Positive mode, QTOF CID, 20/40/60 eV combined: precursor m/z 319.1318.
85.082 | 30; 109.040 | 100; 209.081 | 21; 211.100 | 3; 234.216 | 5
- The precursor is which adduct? [M+H]+
- Candidate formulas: C16H19ClN4O (-0.7 ppm), C8H21Cl2FN8 (-1.6 ppm), C14H23FN2OS2 (+3.0 ppm), C9H21F2N4O4P (-7.3 ppm); 57 CHNOPSFCl formulas within 10 ppm
- Molecular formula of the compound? C16H19ClN4O
- Composition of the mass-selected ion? C16H20ClN4O+
- Structure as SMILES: Cc1[nH]ncc1C(=O)N1CCN(Cc2ccc(Cl)cc2)CC1
